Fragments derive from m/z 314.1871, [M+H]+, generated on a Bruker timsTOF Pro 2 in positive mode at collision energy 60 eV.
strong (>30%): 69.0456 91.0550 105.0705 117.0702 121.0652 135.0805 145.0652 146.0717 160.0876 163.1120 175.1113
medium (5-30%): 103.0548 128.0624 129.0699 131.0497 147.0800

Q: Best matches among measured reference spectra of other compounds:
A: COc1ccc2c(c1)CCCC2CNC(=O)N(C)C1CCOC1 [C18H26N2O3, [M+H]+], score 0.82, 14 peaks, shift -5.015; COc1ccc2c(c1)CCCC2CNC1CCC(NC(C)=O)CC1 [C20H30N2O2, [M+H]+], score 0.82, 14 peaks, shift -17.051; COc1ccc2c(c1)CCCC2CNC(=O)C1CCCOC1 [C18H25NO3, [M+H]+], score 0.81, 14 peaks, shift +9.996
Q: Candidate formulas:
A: C12H29Cl2N5 (-0.6 ppm), C18H23N3O2 (+2.5 ppm), C12H25F2N3O4 (-4.8 ppm), C11H28FN5S2 (+9.0 ppm); 25 CHNOPSFCl formulas within 10 ppm
Q: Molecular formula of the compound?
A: C18H23N3O2
Q: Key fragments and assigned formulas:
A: 163.1120 C11H15O+, 160.0876 C9H10N3+, 145.0652 C10H9O+, 135.0805 C9H11O+, 105.0705 C8H9+
Q: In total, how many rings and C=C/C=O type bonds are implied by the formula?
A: 9
Q: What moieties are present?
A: amide; methoxy; benzene ring; pyrazole
Q: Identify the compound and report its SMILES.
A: COc1ccc2c(c1)C(C)CN(C(=O)CCn1cccn1)CC2
Q: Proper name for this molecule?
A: 1-(8-methoxy-1-methyl-2,3,4,5-tetrahydro-1H-3-benzazepin-3-yl)-3-(1H-pyrazol-1-yl)propan-1-one
